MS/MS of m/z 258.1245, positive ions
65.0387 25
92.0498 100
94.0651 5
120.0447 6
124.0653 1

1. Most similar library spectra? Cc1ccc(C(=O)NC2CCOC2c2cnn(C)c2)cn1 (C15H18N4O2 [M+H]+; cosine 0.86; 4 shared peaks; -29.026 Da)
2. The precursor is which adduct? [M+H]+
3. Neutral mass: 257.1164
4. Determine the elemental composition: C14H15N3O2
5. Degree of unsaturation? 9
6. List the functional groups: amide, methoxy, pyridine
7. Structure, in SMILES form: COc1ccc(C)nc1NC(=O)c1ccc(C)nc1
8. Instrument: Bruker timsTOF Pro 2
9. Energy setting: 60 eV
10. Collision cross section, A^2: 157.8
